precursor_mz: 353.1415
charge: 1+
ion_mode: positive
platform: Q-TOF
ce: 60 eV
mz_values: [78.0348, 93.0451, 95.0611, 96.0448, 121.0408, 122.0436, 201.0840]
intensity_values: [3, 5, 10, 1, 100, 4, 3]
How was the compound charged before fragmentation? [M+H]+
Monoisotopic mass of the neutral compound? 352.1336
Which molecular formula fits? C19H17FN4O2
Annotate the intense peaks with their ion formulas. 201.0840 C12H10FN2+, 93.0451 C5H5N2+
Anyone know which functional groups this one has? amide, benzene ring, pyridine, pyrazole, aryl fluoride
Structural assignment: O=C(Nc1ccncc1)C1CCOC1c1ccnn1-c1ccc(F)cc1
